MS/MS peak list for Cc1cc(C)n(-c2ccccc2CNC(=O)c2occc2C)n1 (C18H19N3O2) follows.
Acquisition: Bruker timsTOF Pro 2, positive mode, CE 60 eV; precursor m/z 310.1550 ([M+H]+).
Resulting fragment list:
109.029, 37 = C6H5O2+;
115.055, 64;
117.058, 37 = C8H7N+;
129.058, 46;
143.073, 100;
167.073, 60 = C12H9N+;
169.077, 74 = C11H9N2+;
170.083, 46 = C11H10N2+
Ion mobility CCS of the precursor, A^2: 171.8
